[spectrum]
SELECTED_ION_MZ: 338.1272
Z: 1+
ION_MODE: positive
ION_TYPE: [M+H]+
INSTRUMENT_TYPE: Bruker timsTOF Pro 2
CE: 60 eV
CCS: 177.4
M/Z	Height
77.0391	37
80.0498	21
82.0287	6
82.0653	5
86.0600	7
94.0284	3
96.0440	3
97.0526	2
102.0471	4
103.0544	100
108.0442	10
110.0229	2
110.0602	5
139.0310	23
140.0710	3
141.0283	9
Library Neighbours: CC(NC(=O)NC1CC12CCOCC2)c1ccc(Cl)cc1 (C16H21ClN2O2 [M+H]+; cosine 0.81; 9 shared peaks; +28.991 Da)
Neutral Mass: 337.1193
Formula: C16H20ClN3O3
Fragments: 139.0310 C8H8Cl+; 103.0544 C8H7+; 102.0471 C8H6+; 77.0391 C6H5+
Smiles: COCCn1cc(CNC(C)c2ccccc2Cl)c(=O)[nH]c1=O
